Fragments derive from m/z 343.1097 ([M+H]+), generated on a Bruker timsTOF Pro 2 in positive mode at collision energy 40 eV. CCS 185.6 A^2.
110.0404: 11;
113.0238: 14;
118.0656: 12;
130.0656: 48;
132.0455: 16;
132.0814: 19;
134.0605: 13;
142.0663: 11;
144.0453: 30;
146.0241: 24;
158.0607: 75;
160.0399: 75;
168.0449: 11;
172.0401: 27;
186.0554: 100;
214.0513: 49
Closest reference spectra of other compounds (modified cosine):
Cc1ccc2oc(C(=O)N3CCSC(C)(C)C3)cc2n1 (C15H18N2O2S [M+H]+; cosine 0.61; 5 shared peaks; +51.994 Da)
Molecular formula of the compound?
C18H15FN2O4
Resolved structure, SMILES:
O=C(Nc1cccc(F)c1)c1cccc(NC(=O)C2CC2C(=O)O)c1
